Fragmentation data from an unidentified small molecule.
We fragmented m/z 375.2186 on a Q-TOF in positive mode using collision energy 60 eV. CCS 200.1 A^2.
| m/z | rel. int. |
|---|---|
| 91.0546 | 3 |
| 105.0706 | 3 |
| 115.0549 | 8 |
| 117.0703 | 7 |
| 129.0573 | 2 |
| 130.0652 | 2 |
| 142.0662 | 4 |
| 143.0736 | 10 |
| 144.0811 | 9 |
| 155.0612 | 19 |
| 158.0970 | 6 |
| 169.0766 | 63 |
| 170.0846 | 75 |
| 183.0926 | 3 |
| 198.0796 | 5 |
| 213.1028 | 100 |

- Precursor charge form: [M+H]+
- Elemental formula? C23H26N4O
- Output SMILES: Cc1cc(C)cc(-n2nc(C(=O)N3CCC(c4ccncc4)CC3)cc2C)c1
- Identified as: 4-{1-[1-(3,5-dimethylphenyl)-5-methyl-1H-pyrazole-3-carbonyl]piperidin-4-yl}pyridine
